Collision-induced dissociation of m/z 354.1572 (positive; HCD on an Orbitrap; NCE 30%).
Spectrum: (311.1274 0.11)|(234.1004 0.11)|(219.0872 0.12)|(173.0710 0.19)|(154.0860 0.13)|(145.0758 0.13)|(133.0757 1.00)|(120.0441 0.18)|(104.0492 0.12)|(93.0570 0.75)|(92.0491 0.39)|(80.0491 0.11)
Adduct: [M+H]+
Formula: C18H19N5O3
Smiles: COc1cc(NC(=O)c2nnn(Cc3ccncc3)c2C)cc(OC)c1
